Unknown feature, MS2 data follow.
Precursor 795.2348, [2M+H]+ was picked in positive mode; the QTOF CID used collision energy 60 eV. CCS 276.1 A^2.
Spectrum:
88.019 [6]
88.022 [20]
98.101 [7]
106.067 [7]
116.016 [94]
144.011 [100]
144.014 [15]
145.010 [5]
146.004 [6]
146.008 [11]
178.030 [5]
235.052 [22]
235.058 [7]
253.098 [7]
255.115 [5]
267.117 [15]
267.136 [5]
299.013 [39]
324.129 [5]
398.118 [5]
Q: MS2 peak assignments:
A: 255.115 C12H19N2O2S+; 144.011 C5H6NO2S+; 116.016 C4H6NOS+; 106.067 C7H8N+; 88.022 C3H6NS+; 88.019 C6H2N+
Q: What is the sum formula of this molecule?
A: C17H23N3O4S2
Q: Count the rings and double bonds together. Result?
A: 8
Q: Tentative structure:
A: CC1CCN(S(=O)(=O)c2ccc(NC(=O)CN3CSCC3=O)cc2)CC1
